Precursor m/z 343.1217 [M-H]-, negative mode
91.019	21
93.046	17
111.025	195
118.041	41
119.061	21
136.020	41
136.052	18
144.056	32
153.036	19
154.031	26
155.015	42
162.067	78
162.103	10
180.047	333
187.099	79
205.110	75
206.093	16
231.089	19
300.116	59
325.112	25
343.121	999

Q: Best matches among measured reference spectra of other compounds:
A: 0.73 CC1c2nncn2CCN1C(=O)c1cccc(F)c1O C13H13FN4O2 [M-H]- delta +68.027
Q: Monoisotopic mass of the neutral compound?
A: 344.1285
Q: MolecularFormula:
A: C17H17FN4O3
Q: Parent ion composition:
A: C17H16FN4O3-
Q: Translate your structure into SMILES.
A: NC(=O)c1cccnc1N1CCN(C(=O)c2ccc(F)cc2O)CC1
Q: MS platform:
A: Bruker timsTOF Pro 2
Q: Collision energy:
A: 20/40/60 eV combined
Q: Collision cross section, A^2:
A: 176.3
